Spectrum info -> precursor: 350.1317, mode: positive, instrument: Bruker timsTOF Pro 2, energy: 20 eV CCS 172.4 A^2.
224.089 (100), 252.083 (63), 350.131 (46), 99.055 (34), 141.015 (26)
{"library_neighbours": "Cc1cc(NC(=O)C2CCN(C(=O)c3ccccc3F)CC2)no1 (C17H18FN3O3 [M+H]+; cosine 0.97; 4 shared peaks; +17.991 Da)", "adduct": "[M+H]+", "formula": "C17H17F2N3O3", "fragments": "252.083 C13H12F2NO2+, 224.089 C12H12F2NO+, 141.015 C7H3F2O+, 99.055 C4H7N2O+", "groups": "amide, benzene ring, piperidine, aryl fluoride", "smiles": "Cc1cc(NC(=O)C2CCN(C(=O)c3c(F)cccc3F)CC2)no1", "name": "1-(2,6-difluorobenzoyl)-N-(5-methyl-1,2-oxazol-3-yl)piperidine-4-carboxamide"}
